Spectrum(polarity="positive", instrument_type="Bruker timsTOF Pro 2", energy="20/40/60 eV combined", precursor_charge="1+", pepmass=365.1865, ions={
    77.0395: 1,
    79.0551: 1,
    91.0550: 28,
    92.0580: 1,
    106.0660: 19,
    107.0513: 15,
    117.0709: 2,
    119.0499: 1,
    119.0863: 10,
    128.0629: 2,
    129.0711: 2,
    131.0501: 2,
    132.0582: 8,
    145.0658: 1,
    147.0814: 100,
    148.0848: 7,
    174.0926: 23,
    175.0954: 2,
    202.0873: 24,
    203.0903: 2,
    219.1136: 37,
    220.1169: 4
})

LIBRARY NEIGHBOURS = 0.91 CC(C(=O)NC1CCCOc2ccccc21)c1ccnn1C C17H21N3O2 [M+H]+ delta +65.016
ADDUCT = [M+H]+
NEUTRAL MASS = 364.1787
FORMULA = C22H24N2O3
PRECURSOR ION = C22H25N2O3+
SMILES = O=C(Cc1ccc(NC(=O)C2CC2)cc1)NC1CCCOc2ccccc21
NAME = N-(4-{[(2,3,4,5-tetrahydro-1-benzoxepin-5-yl)carbamoyl]methyl}phenyl)cyclopropanecarboxamide
